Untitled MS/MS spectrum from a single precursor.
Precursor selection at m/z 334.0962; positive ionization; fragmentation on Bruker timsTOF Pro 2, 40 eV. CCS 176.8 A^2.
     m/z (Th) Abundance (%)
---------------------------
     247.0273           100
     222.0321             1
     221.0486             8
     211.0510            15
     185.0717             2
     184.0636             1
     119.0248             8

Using [M+H]+, the arithmetic 334.0962 - 1.0073 gives 333.0889 Da for M.
formula_candidates=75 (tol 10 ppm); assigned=C16H16ClN3O3; error=+2.7 ppm; rdbe=10
My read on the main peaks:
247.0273 C12H8ClN2O2+, loss of C4H9NO
221.0486 C11H10ClN2O+, loss of C5H7NO2
211.0510 C12H7N2O2+, loss of C4H10ClNO
119.0248 C6H3N2O+, loss of C10H14ClNO2
Matched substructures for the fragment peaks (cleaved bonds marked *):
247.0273 *C(=O)Nc1ccnc(Oc2ccccc2Cl)c1
221.0486 *Nc1ccnc(Oc2ccccc2Cl)c1
211.0510 *C(=O)Nc1ccnc(Oc2ccccc2*)c1
119.0248 *C(=O)Nc1ccnc(*)c1
So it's O=C(Nc1ccnc(Oc2ccccc2Cl)c1)N1CCC1CO, which fits C16H16ClN3O3.
